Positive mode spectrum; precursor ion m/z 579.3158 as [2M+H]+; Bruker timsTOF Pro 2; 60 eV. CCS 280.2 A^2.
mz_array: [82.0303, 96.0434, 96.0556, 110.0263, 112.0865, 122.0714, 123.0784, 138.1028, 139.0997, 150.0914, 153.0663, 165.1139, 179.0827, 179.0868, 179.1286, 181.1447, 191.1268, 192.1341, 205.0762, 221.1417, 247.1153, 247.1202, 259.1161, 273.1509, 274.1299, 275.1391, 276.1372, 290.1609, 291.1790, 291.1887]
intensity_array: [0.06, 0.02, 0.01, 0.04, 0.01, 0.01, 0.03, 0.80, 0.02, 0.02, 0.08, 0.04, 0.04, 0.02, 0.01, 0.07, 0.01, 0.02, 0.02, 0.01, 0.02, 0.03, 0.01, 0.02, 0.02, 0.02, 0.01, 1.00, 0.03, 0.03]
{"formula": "C14H19N5O2", "fragments": "290.1609 C14H20N5O2+; 181.1447 C9H17N4+; 153.0663 C7H9N2O2+; 138.1028 C7H12N3+; 82.0303 C4H4NO+", "smiles": "C(C)(C)c1nnc2n1CCN(C(=O)c1cc(C)no1)C2C", "name": "3-methyl-5-[8-methyl-3-(propan-2-yl)-5H,6H,7H,8H-[1,2,4]triazolo[4,3-a]pyrazine-7-carbonyl]-1,2-oxazole"}
